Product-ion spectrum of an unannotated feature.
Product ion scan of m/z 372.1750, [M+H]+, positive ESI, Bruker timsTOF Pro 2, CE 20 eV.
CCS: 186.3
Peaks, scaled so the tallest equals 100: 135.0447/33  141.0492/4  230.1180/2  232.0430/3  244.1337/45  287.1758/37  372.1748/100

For [M+H]+ the neutral molecule weighs 372.1750 - 1.0073 = 371.1677.
Mass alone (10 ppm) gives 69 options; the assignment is C20H25N3O2S, error +2.6 ppm, RDBE 10.
Product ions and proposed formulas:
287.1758 C17H23N2O2+, loss of C3H3NS
244.1337 C15H18NO2+, loss of C5H8N2S
141.0492 C6H9N2S+, loss of C14H17NO2
135.0447 C8H7O2+, loss of C12H19N3S; methylenedioxybenzyl or methoxybenzoyl
Final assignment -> 6-(3-methoxybenzoyl)-N-methyl-N-[(1,3-thiazol-2-yl)methyl]-6-azaspiro[2.5]octan-1-amine, C20H25N3O2S, COc1cccc(C(=O)N2CCC3(CC2)CC3N(C)Cc2nccs2)c1
